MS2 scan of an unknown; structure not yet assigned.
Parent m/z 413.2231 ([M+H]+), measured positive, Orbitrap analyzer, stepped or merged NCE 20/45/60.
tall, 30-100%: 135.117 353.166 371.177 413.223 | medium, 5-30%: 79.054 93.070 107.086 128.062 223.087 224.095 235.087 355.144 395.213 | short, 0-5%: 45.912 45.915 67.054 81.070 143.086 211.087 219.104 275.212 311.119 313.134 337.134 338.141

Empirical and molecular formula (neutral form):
C27H28N2O2
Molecular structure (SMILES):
CC(C)Oc1ccc(-n2cnc3cc(C=Cc4ccc(C(C)(C)O)cc4)ccc32)cc1
Identify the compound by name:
(E)-LHF-535
